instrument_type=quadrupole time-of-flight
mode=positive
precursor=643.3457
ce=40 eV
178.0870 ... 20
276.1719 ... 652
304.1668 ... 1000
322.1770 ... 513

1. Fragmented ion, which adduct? [2M+H]+
2. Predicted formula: C16H23N3O4
3. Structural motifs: amide; lactam; alcohol; pyridine; piperazine
4. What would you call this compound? 4-[2-hydroxy-6-(2-methylpropyl)pyridine-4-carbonyl]-3-(hydroxymethyl)-1-methylpiperazin-2-one
5. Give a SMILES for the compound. CC(C)Cc1cc(C(=O)N2CCN(C)C(=O)C2CO)cc(O)n1
